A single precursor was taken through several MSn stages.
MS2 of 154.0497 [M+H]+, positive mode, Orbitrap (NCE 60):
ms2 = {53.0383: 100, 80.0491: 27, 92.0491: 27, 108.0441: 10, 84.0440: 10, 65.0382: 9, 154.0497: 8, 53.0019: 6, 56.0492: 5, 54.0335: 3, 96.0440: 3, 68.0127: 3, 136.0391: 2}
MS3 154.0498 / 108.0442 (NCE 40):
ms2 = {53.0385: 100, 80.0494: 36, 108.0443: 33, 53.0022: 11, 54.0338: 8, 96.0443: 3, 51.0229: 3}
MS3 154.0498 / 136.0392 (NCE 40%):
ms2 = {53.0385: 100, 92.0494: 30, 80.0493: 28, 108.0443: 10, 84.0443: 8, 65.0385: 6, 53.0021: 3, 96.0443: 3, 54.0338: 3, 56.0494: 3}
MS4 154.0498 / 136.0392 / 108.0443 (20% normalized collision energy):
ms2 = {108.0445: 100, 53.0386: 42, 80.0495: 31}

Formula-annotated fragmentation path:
C7H8NO3+, minus CH2O2 gives C6H6NO+
C7H8NO3+, minus H2O gives C7H6NO2+, minus CO gives C6H6NO+
What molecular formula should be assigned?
C7H7NO3
2D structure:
Cc1c[nH]cc(C(=O)O)c1=O
